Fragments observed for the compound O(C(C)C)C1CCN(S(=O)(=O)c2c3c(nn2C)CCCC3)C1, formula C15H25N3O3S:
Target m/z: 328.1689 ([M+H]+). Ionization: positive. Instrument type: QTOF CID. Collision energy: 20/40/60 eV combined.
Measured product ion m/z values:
# 质荷比|相对强度|归属
70.0661|2|C4H8N+
93.0464|7|
94.0661|6|C6H8N+
95.0634|6|
107.0616|4|C6H7N2+
108.0710|7|
121.0767|7|C7H9N2+
135.0924|17|C8H11N2+
137.1080|20|C8H13N2+
150.0226|8|C4H8NO3S+
151.0873|3|
181.0438|2|C8H9N2OS+
199.0544|23|C8H11N2O2S+
268.1126|8|C12H18N3O2S+
286.1230|40|C12H20N3O3S+
328.1704|100|C15H26N3O3S+
Collision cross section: 171.0
